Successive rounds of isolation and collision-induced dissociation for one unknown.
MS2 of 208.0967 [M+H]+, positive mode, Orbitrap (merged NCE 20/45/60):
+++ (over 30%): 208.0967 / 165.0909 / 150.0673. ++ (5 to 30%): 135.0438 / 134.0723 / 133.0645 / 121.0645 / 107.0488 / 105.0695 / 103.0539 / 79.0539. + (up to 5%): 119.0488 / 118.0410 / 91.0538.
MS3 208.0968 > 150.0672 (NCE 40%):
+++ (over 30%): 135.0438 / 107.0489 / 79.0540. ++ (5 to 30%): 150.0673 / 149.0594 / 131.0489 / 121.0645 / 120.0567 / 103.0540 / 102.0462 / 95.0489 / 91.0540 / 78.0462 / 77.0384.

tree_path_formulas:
C11H14NO3+ -(C2H4NO)-> C9H10O2+
Question: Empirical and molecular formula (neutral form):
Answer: C11H13NO3
Question: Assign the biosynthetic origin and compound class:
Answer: Alkaloids; Pseudoalkaloids
Question: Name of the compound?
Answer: Corydaldine
Question: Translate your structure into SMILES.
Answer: COc1cc2c(cc1OC)C(=O)NCC2
